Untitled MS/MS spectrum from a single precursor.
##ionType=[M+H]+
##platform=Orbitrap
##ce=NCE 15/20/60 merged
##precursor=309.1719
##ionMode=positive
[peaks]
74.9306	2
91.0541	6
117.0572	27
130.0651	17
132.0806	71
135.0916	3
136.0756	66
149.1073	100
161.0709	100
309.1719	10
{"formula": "C18H20N4O", "smiles": "O=C(Nc1ccc2c(n1)CCC2)NC(c1ccccn1)C1CC1"}
